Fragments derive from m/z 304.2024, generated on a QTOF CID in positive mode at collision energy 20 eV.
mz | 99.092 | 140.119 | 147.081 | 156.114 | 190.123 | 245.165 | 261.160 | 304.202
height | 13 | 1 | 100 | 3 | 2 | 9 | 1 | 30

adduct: [M+H]+
neutral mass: 303.1947
formula: C17H25N3O2
rdbe: 7
smiles: CCCc1ccc(C(=O)N2CCN(CC(=O)NC)CC2)cc1
